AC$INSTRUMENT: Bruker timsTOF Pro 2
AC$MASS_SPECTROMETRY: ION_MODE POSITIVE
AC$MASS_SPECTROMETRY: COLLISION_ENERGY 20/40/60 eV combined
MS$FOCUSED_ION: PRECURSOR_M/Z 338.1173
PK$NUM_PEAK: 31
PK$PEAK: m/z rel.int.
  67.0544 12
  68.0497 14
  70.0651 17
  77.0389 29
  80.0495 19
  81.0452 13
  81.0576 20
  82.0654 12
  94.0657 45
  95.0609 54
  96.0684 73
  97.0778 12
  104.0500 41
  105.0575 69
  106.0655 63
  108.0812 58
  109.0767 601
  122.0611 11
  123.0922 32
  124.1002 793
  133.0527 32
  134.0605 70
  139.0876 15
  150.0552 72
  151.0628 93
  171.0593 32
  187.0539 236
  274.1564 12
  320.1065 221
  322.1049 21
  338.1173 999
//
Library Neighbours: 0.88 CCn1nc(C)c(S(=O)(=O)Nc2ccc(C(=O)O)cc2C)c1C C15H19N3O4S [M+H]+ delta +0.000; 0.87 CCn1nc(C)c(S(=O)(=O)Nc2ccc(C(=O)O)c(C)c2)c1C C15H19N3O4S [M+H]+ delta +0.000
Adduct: [M+H]+
Neutral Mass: 337.1096
Candidate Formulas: C15H19N3O4S (+1.2 ppm), C16H20FN3S2 (+5.2 ppm), C15H19F4NOS (-6.9 ppm); 67 CHNOPSFCl formulas within 10 ppm
Formula: C15H19N3O4S
Fragments: 320.1065 C15H18N3O3S+; 187.0539 C7H11N2O2S+; 151.0628 C8H9NO2+; 124.1002 C7H12N2+; 109.0767 C6H9N2+
Smiles: CCn1nc(C)c(S(=O)(=O)Nc2cccc(C(=O)O)c2C)c1C
